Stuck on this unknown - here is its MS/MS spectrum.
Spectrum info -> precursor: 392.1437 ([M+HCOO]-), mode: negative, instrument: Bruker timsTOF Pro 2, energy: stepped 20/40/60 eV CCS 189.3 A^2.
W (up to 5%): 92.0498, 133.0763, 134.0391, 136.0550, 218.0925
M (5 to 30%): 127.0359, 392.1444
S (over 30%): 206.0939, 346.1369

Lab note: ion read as [M+HCOO]-, so M = 392.1437 - 44.9982 = 347.1455 Da.
61 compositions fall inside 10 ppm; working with C18H19F2N3O2 (+2.8 ppm; RDBE 10).
Diagnostic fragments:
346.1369 C18H18F2N3O2-, loss of formic acid from the adduct (CH2O2)
206.0939 C10H12N3O2-, loss of C9H8F2O2
127.0359 C7H5F2-, loss of C12H15N3O4
Putative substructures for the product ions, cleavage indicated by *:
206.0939 *NC(=O)NC1CCOC1c1cccnc1
127.0359 *Cc1cc(F)ccc1F
The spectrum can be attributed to rac-1-[2-(2,5-difluorophenyl)ethyl]-3-[(2R,3S)-2-(pyridin-3-yl)oxolan-3-yl]urea, C18H19F2N3O2, O=C(NCCc1cc(F)ccc1F)NC1CCOC1c1cccnc1.
